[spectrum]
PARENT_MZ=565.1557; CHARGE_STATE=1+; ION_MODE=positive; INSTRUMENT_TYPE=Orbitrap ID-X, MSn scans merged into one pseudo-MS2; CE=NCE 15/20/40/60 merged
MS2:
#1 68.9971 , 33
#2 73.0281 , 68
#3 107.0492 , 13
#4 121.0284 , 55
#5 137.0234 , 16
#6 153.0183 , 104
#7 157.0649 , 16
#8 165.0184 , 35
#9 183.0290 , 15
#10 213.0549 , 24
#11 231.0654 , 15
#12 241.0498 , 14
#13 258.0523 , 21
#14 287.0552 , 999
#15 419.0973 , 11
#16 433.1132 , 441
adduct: [M+H]+
formula: C26H28O14
smiles: CC1OC(Oc2cc(O)c3c(=O)c(OC4OCC(O)C(O)C4O)c(-c4ccc(O)cc4)oc3c2)C(O)C(O)C1O
name: Kaenpferol 3-xyloside 7-rhamnoside
